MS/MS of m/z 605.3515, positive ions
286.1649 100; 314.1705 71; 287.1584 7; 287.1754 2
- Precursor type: [2M+Na]+
- what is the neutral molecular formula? C13H21N7O
- What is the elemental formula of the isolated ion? C26H42N14NaO2+
- Major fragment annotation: 314.1705 C13H21N7NaO+
- Annotation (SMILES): Cc1cc(C(=O)NCC(C)c2nnn[nH]2)nn1C(C)(C)C
- Proposed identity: 1-tert-butyl-5-methyl-N-[2-(1H-1,2,3,4-tetrazol-5-yl)propyl]-1H-pyrazole-3-carboxamide
- Instrument: Bruker timsTOF Pro 2
- CE: 40 eV
- CCS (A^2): 254.3
